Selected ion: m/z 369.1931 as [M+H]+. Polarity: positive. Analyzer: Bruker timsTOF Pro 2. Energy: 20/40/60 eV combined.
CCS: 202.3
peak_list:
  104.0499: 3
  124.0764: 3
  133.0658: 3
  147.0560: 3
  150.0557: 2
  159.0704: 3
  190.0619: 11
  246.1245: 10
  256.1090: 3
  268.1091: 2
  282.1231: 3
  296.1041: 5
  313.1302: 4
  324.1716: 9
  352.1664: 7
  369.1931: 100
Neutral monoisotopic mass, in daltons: 368.1848
What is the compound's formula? C20H24N4O3
Which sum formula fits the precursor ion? C20H25N4O3+
Fragmentation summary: 352.1664 C20H22N3O3+; 324.1716 C19H22N3O2+; 296.1041 C16H14N3O3+; 246.1245 C13H16N3O2+; 190.0619 C9H8N3O2+
Moieties: amide, aniline nitrogen, benzene ring, piperidine
Structure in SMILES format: NC(=O)c1ccc(NC(=O)c2coc(CC3CC3)n2)cc1N1CCCCC1
